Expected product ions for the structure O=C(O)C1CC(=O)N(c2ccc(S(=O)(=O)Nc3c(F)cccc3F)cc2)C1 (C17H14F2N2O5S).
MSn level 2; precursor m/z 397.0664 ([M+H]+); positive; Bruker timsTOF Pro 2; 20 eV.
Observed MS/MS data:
[204.066, 14]; [205.073, 13]; [206.082, 7]; [220.061, 14]; [232.072, 8]; [268.028, 96] (C11H10NO5S+); [297.051, 11]; [397.067, 100] (C17H15F2N2O5S+)
CCS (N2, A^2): 191.7
